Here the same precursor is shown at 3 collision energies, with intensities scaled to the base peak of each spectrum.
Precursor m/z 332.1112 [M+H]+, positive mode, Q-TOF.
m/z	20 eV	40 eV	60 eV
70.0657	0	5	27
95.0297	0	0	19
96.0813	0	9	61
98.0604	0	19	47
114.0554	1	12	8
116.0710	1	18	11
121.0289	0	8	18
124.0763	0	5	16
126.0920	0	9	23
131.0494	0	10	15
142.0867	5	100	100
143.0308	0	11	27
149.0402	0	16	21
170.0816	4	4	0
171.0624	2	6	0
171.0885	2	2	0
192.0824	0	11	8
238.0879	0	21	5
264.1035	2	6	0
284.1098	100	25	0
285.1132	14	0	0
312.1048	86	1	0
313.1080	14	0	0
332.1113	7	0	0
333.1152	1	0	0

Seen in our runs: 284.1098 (C14H16F2NO3+) tops the low-energy scan, 142.0867 (C7H12NO2+) tops the high-energy scan.
{"fragments": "312.1048 C15H16F2NO4+; 284.1098 C14H16F2NO3+; 149.0402 C9H6FO+; 143.0308 C7H5F2O+; 142.0867 C7H12NO2+; 131.0494 C9H7O+; 126.0920 C7H12NO+; 121.0289 C7H5O2+", "formula": "C15H16F3NO4", "smiles": "CC(Oc1ccccc1C(F)(F)F)C(=O)N1CCC(C(=O)O)C1"}
